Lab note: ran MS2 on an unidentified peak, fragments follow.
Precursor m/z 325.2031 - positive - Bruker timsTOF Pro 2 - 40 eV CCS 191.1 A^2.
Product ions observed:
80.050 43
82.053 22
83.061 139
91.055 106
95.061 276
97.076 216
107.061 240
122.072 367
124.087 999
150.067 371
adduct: [M+H]+
neutral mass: 324.1950
precursor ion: C19H25N4O+
formula: C19H24N4O
groups: urea, benzene ring, pyrimidine
smiles: Cc1nccc(CNC(=O)NC2CCC(c3ccccc3)CC2)n1
